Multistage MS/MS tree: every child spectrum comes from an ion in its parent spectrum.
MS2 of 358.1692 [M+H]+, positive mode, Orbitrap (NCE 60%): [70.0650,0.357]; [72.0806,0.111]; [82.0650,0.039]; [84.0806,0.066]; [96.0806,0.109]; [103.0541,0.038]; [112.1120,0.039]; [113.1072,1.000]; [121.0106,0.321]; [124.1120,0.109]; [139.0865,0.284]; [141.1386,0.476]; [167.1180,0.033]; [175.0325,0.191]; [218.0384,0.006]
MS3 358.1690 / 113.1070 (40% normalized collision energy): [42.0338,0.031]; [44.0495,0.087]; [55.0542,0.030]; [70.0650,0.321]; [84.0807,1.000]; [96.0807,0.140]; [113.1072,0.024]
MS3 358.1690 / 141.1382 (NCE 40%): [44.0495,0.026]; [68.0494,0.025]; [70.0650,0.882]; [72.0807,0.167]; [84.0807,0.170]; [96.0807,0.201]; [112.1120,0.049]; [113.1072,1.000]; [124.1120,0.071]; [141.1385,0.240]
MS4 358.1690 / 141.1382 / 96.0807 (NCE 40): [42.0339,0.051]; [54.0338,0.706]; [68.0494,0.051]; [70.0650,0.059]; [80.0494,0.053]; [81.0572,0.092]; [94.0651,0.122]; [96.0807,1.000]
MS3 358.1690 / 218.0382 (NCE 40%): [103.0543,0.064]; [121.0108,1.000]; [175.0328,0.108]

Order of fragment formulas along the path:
C18H24N5OS+, minus C12H11N3OS gives C6H13N2+
C18H24N5OS+, minus C10H7N3OS gives C8H17N2+, minus C2H7N gives C6H10N+
C18H24N5OS+, minus C8H16N2 gives C10H8N3OS+
{"formula": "C18H23N5OS", "smiles": "O=C(NCc1nnc(-c2ccccc2)s1)N1CCC(N2CCCC2)C1"}
